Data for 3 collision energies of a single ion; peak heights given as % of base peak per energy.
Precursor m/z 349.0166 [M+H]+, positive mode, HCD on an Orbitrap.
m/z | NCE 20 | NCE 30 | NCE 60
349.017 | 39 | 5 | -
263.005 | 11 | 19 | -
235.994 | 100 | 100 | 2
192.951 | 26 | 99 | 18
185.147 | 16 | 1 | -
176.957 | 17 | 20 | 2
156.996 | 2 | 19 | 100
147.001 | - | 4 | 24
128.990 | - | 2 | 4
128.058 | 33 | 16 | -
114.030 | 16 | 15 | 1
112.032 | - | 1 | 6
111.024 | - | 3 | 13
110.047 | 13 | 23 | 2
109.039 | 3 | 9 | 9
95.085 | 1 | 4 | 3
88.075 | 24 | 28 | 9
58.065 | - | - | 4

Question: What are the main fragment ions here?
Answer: 235.994 C8H8ClFNO2S+; 176.957 C6H3ClFOS+; 114.030 C3H4N3O2+
Question: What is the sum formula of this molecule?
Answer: C11H10ClFN4O4S
Question: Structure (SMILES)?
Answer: O=C(O)c1cn(CCNS(=O)(=O)c2ccc(F)c(Cl)c2)nn1
